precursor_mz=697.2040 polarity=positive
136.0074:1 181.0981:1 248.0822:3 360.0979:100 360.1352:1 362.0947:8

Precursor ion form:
[2M+Na]+
Write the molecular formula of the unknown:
C17H20ClNO4
Annotated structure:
O=C(O)C1CC1C(=O)NCC1(c2cccc(Cl)c2)CCOCC1
Q: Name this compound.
2-({[4-(3-chlorophenyl)oxan-4-yl]methyl}carbamoyl)cyclopropane-1-carboxylic acid
Instrument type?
Bruker timsTOF Pro 2
Which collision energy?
40 eV
CCS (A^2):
253.9
